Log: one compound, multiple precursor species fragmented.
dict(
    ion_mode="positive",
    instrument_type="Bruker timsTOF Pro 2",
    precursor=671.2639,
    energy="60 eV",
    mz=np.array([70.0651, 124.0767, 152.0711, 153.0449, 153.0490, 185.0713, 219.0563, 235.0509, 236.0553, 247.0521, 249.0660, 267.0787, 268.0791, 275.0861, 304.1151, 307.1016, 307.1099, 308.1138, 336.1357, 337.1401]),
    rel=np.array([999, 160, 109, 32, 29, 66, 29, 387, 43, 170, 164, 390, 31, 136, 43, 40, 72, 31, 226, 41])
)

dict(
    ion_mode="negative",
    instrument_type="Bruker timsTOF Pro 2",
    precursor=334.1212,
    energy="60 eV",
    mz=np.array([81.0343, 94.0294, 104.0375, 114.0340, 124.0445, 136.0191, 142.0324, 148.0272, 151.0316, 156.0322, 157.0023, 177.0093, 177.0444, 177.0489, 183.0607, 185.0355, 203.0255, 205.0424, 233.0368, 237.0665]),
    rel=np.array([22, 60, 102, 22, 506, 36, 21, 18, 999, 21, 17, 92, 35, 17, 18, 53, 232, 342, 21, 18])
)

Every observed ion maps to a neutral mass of 335.1283 from 671.2639 as [2M+H]+, 335.1285 from 334.1212 as [M-H]-.
Formula	C16H18FN3O4
Fragments	from the [M-H]- precursor, 205.0424 C10H6FN2O2-; 177.0093 C8H2FN2O2-; 151.0316 C7H4FN2O-; 124.0445 C6H5FN2-; 94.0294 C5H4NO-
Smiles	COC(=O)Nc1cc(NC(=O)C2CC(=O)N(C3CC3)C2)ccc1F
